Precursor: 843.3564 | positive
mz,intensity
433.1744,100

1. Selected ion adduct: [2M+Na]+
2. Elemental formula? C23H26N2O5
3. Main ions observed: 433.1744 C23H26N2NaO5+
4. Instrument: Bruker timsTOF Pro 2
5. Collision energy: 20 eV
6. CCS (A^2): 281.6
